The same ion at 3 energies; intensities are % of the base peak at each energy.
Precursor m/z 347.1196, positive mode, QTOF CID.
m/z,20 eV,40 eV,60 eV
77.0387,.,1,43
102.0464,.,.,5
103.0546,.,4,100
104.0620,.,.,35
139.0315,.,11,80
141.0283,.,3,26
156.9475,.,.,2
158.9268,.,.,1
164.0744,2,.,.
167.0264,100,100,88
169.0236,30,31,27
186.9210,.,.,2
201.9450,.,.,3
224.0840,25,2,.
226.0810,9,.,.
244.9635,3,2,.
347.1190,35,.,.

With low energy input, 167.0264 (C9H8ClO+) is the prominent product ion; with high energy input, 103.0546 (C8H7+) is.
Q: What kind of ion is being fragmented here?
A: [M+H]+
Q: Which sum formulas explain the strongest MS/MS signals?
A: 224.0840 C12H15ClNO+, 167.0264 C9H8ClO+, 139.0315 C8H8Cl+, 104.0620 C8H8+, 103.0546 C8H7+, 77.0387 C6H5+
Q: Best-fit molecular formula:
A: C15H23ClN2O3S
Q: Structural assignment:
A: CCN(CCCNC(=O)c1cc(C)c(C)cc1Cl)S(C)(=O)=O
Q: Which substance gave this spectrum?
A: 2-chloro-N-[3-(N-ethylmethanesulfonamido)propyl]-4,5-dimethylbenzamide
